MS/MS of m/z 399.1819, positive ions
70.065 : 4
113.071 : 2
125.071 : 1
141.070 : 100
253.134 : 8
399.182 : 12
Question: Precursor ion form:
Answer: [M+H]+
Question: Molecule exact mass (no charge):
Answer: 398.1743
Question: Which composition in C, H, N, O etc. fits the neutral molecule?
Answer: C24H22N4O2
Question: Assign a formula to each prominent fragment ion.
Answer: 253.134 C16H17N2O+, 141.070 C11H9+, 70.065 C4H8N+
Question: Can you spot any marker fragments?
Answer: 70.065 = pyrrolinium (proline/pyrrolidine immonium)
Question: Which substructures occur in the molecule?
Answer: urea, benzene ring, pyrrolidine
Question: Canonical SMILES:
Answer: O=C(NCc1cccc2ccccc12)N1CCC(Oc2cnc3ccccc3n2)C1
Question: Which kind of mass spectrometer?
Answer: Orbitrap ID-X
Question: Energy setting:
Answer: NCE 15%
